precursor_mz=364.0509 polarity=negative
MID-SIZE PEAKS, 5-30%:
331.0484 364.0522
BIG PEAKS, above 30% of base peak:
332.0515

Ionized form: [M+Cl]-. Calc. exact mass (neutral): 329.0810. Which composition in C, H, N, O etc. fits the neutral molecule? C14H14F3N3OS. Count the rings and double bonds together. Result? 8. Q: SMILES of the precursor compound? c1cscc1C(=O)NCCn1nc(C(F)(F)F)cc1C1CC1. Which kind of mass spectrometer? Orbitrap ID-X. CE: NCE 15%.
